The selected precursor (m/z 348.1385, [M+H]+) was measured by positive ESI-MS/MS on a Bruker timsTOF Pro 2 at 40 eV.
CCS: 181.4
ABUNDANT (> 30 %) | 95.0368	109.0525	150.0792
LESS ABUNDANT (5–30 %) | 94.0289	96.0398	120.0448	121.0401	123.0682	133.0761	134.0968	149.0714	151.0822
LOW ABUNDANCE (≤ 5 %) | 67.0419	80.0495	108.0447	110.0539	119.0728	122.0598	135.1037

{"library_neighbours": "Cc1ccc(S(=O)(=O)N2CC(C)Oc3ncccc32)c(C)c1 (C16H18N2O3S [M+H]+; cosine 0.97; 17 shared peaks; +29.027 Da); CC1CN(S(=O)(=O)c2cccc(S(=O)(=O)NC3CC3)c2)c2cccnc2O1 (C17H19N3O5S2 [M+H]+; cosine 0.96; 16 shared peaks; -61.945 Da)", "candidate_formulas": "C10H27ClN5O2PS (+0.2 ppm), C14H28ClF2NS2 (-2.2 ppm), C17H21N3O3S (+2.5 ppm), C9H17F4N7O3 (-4.8 ppm), C13H23ClN5O2P (+9.9 ppm); 73 CHNOPSFCl formulas within 10 ppm", "formula": "C17H21N3O3S", "groups": "aniline nitrogen, sulfonamide, benzene ring, pyridine", "smiles": "Cc1ccc(S(=O)(=O)N2CC(C)Oc3ncccc32)cc1N(C)C"}
